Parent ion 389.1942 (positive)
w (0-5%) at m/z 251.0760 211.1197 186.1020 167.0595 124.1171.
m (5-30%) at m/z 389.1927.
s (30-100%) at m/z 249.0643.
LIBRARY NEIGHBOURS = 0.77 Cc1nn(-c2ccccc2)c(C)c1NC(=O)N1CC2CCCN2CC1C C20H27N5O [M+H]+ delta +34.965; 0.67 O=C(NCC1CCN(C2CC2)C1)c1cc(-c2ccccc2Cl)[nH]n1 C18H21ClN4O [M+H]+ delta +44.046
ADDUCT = [M+Na]+
CANDIDATE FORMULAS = C21H26N4O2 (-1.6 ppm), C18H35FO2S2 (-3.5 ppm), C14H26N10S (-3.5 ppm); 40 CHNOPSFCl formulas within 10 ppm
FORMULA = C21H26N4O2
SMILES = O=C(Nc1cccn(Cc2ccccc2)c1=O)NC1CCN(C2CC2)CC1
INSTRUMENT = Bruker timsTOF Pro 2
COLLISION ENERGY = 20/40/60 eV combined
CCS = 199.4
